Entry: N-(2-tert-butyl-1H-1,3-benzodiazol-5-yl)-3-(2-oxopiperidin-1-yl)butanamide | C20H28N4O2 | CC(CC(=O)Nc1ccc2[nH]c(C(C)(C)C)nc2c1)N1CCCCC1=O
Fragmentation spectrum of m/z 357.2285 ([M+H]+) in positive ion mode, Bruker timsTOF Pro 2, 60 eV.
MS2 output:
98.097, Intensität 93;
100.076, Intensität 100;
126.092, Intensität 85;
190.134, Intensität 26;
228.114, Intensität 31;
242.129, Intensität 67;
243.136, Intensität 52;
258.161, Intensität 32
